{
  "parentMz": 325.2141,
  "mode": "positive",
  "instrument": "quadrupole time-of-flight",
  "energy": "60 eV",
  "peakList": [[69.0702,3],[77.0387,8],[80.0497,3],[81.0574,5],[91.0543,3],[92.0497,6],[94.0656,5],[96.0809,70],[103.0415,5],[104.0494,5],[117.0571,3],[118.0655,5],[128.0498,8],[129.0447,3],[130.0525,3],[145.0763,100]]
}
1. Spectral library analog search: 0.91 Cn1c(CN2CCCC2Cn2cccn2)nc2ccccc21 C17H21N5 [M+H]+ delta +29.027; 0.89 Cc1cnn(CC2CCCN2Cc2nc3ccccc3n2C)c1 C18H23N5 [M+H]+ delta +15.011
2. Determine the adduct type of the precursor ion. [M+H]+
3. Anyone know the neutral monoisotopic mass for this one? 324.2062
4. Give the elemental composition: C18H24N6
5. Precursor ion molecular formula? C18H25N6+
6. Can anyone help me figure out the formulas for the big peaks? 145.0763 C9H9N2+, 128.0498 C9H6N+, 96.0809 C6H10N+, 94.0656 C6H8N+, 77.0387 C6H5+
7. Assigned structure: Cc1nc(C)n(CC2CCCN2Cc2nc3ccccc3n2C)n1
8. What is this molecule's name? 2-({2-[(3,5-dimethyl-1H-1,2,4-triazol-1-yl)methyl]pyrrolidin-1-yl}methyl)-1-methyl-1H-1,3-benzodiazole
